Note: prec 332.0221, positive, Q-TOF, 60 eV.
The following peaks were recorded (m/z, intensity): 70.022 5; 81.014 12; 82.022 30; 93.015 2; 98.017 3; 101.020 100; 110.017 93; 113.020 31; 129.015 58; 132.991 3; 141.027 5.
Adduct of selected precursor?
[M+H]+
Candidate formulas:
C10H9F4NO5S (+3.2 ppm), C11H8F3N5S2 (-7.5 ppm), C8H9ClF3N5O2S (+9.3 ppm); 90 CHNOPSFCl formulas within 10 ppm
MolecularFormula:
C10H9F4NO5S
Putative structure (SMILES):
CC(NS(=O)(=O)c1c(F)cccc1OC(F)(F)F)C(=O)O
Library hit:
2-[2-fluoro-6-(trifluoromethoxy)benzenesulfonamido]propanoic acid
